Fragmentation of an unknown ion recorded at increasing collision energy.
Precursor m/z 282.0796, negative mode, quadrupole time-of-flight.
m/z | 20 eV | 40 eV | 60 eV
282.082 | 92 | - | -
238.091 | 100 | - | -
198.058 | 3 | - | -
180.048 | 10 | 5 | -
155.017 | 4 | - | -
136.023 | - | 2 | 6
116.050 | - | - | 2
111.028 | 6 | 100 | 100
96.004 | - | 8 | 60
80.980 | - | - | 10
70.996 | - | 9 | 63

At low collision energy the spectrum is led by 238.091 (C12H16NO2S-); at high energy, 111.028 (C6H7S-) takes over.
Ionized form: [M-H]-. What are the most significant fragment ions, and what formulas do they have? 238.091 C12H16NO2S-, 180.048 C9H10NOS-, 111.028 C6H7S-, 96.004 C5H4S-. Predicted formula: C13H17NO4S. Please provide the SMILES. Cc1scc(C(=O)N2CCOCC2CC(=O)O)c1C.
